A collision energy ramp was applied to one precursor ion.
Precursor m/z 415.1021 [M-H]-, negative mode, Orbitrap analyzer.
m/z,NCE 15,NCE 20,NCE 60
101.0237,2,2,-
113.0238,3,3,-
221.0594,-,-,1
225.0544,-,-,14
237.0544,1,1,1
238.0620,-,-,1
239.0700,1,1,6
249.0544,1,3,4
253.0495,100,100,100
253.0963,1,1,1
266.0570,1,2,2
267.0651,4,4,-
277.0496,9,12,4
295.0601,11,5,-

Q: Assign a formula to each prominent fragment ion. 295.0601 C17H11O5-, 277.0496 C17H9O4-, 253.0495 C15H9O4-, 225.0544 C14H9O3-. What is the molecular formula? C21H20O9. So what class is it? Anthracenes. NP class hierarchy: Polyketides; Polycyclic aromatic polyketides; Anthraquinones and anthrones. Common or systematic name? Chrysophanol-8-O-beta-D-glucopyranoside. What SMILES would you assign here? Cc1cc(O)c2c(c1)C(=O)c1cccc(OC3OC(CO)C(O)C(O)C3O)c1C2=O. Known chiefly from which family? Polygonaceae.
